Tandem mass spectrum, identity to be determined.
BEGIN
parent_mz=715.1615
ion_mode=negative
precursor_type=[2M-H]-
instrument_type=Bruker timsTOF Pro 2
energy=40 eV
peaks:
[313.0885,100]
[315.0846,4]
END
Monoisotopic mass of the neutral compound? 358.0851. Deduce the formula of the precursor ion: C32H39Cl4N4O6-. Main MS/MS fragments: 313.0885 C15H19Cl2N2O-. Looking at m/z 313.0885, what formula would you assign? C15H19Cl2N2O-. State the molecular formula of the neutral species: C16H20Cl2N2O3. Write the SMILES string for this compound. O=C(O)C(c1cc(Cl)cc(Cl)c1)N1CCC(CC(=O)NC)CC1.
